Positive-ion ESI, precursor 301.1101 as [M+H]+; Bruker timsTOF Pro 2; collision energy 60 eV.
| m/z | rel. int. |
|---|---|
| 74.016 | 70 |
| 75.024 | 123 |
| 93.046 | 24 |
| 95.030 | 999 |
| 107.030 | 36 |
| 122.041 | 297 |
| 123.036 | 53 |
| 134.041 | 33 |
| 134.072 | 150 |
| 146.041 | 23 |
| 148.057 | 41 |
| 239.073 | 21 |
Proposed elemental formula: C15H13FN4O2
Annotation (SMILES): Cc1nn(C)cc1-c1nn(-c2ccc(F)cc2)cc1C(=O)O
